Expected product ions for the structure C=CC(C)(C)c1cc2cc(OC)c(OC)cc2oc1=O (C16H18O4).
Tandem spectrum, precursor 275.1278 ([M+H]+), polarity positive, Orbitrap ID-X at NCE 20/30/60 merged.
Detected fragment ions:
No. m/z Intensität
1 146.0730 81
2 147.0444 600
3 161.0600 180
4 174.0681 78
5 191.0707 267
6 219.0658 951
7 233.0814 700
8 275.1284 1000
